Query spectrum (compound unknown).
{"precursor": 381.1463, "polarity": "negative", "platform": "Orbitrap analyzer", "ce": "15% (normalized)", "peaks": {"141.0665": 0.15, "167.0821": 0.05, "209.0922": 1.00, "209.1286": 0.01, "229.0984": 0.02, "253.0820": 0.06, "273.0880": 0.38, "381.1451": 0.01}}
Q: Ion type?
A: [M-H]-
Q: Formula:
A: C18H23FN2O6
Q: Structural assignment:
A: CC(C)C(NC(=O)OCc1ccccc1)C(=O)NC(CC(=O)O)C(=O)CF
